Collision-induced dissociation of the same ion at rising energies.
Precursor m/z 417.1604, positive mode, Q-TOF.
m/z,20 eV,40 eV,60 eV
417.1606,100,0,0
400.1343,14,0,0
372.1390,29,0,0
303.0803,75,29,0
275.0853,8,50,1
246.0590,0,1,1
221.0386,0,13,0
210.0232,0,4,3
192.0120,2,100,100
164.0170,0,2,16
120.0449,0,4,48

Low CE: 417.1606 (C20H25N4O4S+) most intense. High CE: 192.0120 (C9H6NO2S+) most intense.
{"adduct": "[M+H]+", "fragments": "400.1343 C20H22N3O4S+; 372.1390 C19H22N3O3S+; 303.0803 C15H15N2O3S+; 275.0853 C14H15N2O2S+; 192.0120 C9H6NO2S+; 164.0170 C8H6NOS+; 120.0449 C7H6NO+", "formula": "C20H24N4O4S", "smiles": "Cc1ccc(-c2nc(C(=O)N3CCC(C(=O)N4CCCC4C(N)=O)CC3)cs2)o1"}
